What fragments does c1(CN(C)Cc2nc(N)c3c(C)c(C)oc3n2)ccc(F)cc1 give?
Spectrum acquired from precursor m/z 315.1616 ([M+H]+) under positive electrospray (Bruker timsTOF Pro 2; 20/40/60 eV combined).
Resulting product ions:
**Intense, 30-100%** 315.1627	109.0452	176.0829
**Moderate, 5-30%** 205.1095	295.1565	83.0294	149.0717	135.0557
**Faint, 0-5%** 137.0716
